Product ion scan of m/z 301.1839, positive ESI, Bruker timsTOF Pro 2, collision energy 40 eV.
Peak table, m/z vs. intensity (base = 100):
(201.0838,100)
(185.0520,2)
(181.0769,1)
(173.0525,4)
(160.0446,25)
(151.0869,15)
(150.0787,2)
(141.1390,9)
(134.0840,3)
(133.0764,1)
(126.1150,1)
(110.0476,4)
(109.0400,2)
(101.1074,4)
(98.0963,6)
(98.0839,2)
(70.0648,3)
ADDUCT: [M+H]+
FORMULA: C14H22F2N4O
SMILES: CC(CNc1ccc(OC(F)F)cn1)N1CCN(C)CC1
